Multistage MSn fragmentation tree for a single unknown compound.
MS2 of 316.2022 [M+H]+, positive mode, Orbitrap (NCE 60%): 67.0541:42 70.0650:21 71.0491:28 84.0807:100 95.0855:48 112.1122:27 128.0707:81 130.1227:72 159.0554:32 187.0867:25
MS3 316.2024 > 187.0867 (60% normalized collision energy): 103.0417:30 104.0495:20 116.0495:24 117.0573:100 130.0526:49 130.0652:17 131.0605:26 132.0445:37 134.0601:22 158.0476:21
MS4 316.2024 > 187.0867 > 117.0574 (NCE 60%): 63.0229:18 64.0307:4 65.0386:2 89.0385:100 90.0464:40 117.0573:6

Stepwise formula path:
C18H26N3O2+ -(C7H15NO)-> C11H11N2O+ -(C3H4NO)-> C8H7N+
{"formula": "C18H25N3O2", "smiles": "CCn1cc(NC(=O)N2CCCCC2CCO)c2ccccc21", "name": "N-(1-ethyl-1H-indol-3-yl)-2-(2-hydroxyethyl)piperidine-1-carboxamide"}
